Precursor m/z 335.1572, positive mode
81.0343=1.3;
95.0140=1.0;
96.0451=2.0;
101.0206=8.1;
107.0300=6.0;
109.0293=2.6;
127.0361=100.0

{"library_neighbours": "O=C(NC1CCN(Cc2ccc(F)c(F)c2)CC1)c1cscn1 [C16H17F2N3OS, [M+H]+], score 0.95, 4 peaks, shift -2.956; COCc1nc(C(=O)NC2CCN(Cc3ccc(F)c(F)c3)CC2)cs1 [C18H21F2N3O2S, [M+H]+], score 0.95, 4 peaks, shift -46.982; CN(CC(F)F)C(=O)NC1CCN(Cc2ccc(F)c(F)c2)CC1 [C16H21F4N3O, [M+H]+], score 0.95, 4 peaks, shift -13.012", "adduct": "[M+H]+", "neutral_mass": "334.1493", "candidate_formulas": "C18H20F2N2O2 (+1.9 ppm), C23H23Cl (+3.3 ppm), C10H19FN8O4 (-4.2 ppm), C11H17F3N8O (+6.5 ppm), C14H16F2N8 (+9.9 ppm); 51 CHNOPSFCl formulas within 10 ppm", "formula": "C18H20F2N2O2", "fragments": "127.0361 C7H5F2+", "groups": "amide; primary amine; benzene ring; furan; aryl fluoride", "smiles": "NCc1cc(C(=O)N(Cc2cc(F)ccc2F)C2CCCC2)co1", "instrument": "Bruker timsTOF Pro 2", "collision_energy": "60 eV", "ccs": "177.6"}
